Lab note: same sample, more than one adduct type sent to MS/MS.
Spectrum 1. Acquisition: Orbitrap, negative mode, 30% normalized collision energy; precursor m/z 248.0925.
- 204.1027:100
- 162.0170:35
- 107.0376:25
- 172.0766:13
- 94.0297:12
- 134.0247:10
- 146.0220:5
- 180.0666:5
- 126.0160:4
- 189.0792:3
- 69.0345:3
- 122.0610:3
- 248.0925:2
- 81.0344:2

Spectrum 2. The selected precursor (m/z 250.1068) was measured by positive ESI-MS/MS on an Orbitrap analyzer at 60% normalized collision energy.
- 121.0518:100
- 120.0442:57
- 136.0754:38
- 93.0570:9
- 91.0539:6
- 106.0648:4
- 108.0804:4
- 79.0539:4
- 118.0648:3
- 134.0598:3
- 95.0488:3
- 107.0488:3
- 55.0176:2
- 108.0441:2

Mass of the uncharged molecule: 249.0998 from 248.0925 as [M-H]-, 249.0995 from 250.1068 as [M+H]+.
1. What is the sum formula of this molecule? C13H15NO4
2. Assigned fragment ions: from the [M+H]+ precursor, 136.0754 C8H10NO+, 121.0518 C7H7NO+, 120.0442 C7H6NO+, 93.0570 C6H7N+, 91.0539 C7H7+
3. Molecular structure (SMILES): COc1ccccc1N1CC(C(=O)O)CCC1=O
4. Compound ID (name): 1-(2-methoxyphenyl)-6-oxopiperidine-3-carboxylic acid
